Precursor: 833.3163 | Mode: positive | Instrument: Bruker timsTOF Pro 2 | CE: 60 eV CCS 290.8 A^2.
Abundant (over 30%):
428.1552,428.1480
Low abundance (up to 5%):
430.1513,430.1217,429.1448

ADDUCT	[2M+Na]+
NEUTRAL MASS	405.1623
FORMULA	C22H23N5OS
